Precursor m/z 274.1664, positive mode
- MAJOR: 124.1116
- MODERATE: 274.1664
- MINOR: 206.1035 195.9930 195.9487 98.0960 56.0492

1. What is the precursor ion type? [M+H]+
2. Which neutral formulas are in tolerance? C14H19N5O (+0.6 ppm), C14H27NS2 (+2.3 ppm), C11H20FN5O2 (-3.6 ppm); 4 CHNOPSFCl formulas within 5 ppm
3. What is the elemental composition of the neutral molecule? C14H19N5O
4. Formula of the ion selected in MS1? C14H20N5O+
5. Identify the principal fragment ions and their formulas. 124.1116 C8H14N+
6. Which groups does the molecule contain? tertiary amine, pyrazole
7. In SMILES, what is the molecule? Cn1ccc(-c2noc(C3CCN3C3CCCC3)n2)n1
8. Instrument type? Orbitrap ID-X
9. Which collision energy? NCE 15
